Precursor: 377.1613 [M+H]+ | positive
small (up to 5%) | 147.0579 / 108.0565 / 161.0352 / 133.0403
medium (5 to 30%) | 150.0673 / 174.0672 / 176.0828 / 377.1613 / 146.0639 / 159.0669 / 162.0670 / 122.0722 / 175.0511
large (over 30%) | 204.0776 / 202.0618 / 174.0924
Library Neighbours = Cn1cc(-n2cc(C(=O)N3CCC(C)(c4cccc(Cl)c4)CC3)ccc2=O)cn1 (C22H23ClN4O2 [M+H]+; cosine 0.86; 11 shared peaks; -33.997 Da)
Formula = C21H20N4O3
Fragments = 204.0776 C10H10N3O2+; 202.0618 C10H8N3O2+; 176.0828 C9H10N3O+; 174.0924 C11H12NO+; 174.0672 C9H8N3O+
Rdbe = 14
Groups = amide, phenol, benzene ring, pyridine, pyrazole
Smiles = Cn1cc(-n2cc(C(=O)N3Cc4ccc(O)cc4C4(CC4)C3)ccc2=O)cn1
Instrument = Bruker timsTOF Pro 2
Collision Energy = 40 eV
Ccs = 196.0
